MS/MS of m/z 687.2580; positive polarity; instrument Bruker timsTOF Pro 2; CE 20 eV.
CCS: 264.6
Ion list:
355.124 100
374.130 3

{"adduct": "[2M+Na]+", "neutral_mass": "332.1336", "formula": "C18H18F2N2O2"}
